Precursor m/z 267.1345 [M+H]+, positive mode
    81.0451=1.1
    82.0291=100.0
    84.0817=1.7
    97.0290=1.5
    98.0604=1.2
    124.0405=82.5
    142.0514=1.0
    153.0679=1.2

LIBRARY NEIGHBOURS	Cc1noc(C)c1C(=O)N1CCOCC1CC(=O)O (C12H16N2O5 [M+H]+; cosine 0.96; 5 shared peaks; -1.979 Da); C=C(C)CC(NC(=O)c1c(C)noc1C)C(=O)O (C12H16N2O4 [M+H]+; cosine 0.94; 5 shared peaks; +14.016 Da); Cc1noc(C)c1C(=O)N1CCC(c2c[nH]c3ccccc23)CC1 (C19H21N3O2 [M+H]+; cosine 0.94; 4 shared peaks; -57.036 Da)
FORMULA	C13H18N2O4
RDBE	6
GROUPS	carboxylic acid, amide
SMILES	o1nc(C)c(C(=O)N(CCC(=O)O)CC2CC2)c1C
INSTRUMENT	Bruker timsTOF Pro 2
COLLISION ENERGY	40 eV
CCS	158.3
